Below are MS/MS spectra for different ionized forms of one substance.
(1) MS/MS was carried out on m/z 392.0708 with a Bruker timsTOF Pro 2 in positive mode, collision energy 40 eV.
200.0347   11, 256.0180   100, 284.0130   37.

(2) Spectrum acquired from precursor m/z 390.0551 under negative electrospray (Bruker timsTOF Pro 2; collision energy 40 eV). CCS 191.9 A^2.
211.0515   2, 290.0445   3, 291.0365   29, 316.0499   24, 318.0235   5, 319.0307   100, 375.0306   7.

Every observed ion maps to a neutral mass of 391.0635 from 392.0708 as [M+H]+, 391.0624 from 390.0551 as [M-H]-.
- Which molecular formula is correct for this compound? C20H13N3O4S
- Annotate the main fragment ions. from the [M+H]+ precursor, 284.0130 C13H6N3O3S+, 256.0180 C12H6N3O2S+, 200.0347 C11H6NO3+
- SMILES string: COc1ccc(C2c3c(oc4ccccc4c3=O)C(=O)N2c2nncs2)cc1
